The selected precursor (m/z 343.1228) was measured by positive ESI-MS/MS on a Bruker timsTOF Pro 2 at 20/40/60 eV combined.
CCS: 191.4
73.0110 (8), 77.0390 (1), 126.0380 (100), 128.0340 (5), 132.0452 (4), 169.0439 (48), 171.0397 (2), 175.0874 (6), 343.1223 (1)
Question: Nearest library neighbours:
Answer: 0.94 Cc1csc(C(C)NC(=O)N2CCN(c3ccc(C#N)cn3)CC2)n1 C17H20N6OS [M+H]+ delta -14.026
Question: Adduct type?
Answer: [M+H]+
Question: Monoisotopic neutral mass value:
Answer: 342.1150
Question: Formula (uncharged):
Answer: C17H18N4O2S
Question: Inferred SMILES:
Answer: Cc1csc(C(C)NC(=O)N2CC(Oc3ccc(C#N)cc3)C2)n1
